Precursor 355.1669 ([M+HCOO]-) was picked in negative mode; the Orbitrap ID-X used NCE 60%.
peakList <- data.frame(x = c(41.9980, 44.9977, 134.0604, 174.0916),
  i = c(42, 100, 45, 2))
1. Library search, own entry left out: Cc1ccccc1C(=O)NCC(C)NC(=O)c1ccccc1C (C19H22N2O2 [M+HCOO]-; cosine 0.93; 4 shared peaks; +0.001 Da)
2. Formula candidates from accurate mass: C11H24ClFN6O (+0.9 ppm), C10H24FN6O2P (+1.5 ppm), C19H22N2O2 (+1.8 ppm), C16H26ClF3 (+3.8 ppm); 14 CHNOPSFCl formulas within 5 ppm
3. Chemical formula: C19H22N2O2
4. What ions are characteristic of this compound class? 41.9980 = cyanate
5. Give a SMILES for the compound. Cc1cccc(C(=O)NCC(C)NC(=O)c2cccc(C)c2)c1
